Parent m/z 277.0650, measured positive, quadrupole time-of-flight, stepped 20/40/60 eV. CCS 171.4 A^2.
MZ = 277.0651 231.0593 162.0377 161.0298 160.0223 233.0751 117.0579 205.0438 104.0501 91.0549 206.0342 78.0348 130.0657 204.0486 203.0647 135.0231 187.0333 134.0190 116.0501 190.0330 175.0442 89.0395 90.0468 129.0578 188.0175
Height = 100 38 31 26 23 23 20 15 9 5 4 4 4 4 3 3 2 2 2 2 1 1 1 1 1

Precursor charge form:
[M+H]+
Proposed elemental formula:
C13H12N2O3S
What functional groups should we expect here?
carboxylic acid, amide, pyridine, thiophene
2D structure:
CC(NC(=O)c1ccc(-c2cccnc2)s1)C(=O)O
